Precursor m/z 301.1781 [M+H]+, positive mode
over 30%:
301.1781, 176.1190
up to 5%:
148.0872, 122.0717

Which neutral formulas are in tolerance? C12H21FN6O2 (-0.6 ppm), C15H20N6O (+3.2 ppm), C9H22F2N6O3 (-4.4 ppm), C15H28N2S2 (+4.8 ppm), C10H26FN4O3P (-6.1 ppm); 22 CHNOPSFCl formulas within 10 ppm
What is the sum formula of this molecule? C15H20N6O
Interpreted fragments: 176.1190 C10H14N3+
Tentative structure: CNC(=O)c1ccn(C2CCCN(c3nccc(C)n3)C2)n1
What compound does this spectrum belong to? N-methyl-1-[1-(4-methylpyrimidin-2-yl)piperidin-3-yl]-1H-pyrazole-3-carboxamide
Instrument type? Bruker timsTOF Pro 2
Energy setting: 20 eV
Collision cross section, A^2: 166.0
